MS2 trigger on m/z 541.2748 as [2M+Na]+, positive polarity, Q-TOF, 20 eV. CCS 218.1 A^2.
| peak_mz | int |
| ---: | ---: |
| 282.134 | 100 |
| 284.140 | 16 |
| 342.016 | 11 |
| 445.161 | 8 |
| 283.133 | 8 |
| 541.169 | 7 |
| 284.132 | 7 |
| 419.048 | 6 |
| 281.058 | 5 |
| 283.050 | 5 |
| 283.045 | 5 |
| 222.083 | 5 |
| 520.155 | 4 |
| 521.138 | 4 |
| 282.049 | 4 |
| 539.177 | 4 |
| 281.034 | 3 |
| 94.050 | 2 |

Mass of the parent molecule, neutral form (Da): 259.1420. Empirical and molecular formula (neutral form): C12H21NO5. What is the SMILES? CC(NC(=O)C(C)OCC1CCCCO1)C(=O)O.
